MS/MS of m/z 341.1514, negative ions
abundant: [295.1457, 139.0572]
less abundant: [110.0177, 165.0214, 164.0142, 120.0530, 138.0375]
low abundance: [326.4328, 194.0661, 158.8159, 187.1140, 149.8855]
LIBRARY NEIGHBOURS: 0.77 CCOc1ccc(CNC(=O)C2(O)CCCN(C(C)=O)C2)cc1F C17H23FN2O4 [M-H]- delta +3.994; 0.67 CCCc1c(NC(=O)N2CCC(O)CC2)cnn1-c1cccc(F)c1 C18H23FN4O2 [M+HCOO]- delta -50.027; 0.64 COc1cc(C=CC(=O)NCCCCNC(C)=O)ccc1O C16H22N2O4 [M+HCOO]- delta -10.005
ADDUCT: [M+HCOO]-
FORMULA: C15H21FN2O3
FRAGMENTS: 295.1457 C15H20FN2O3-; 139.0572 C8H8FO-; 110.0177 C6H3FO-
GROUPS: urea; benzene ring; aryl fluoride
SMILES: CCOc1ccc(CNC(=O)NCC2CCOC2)cc1F
INSTRUMENT: Bruker timsTOF Pro 2
COLLISION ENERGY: stepped 20/40/60 eV
CCS: 253.7
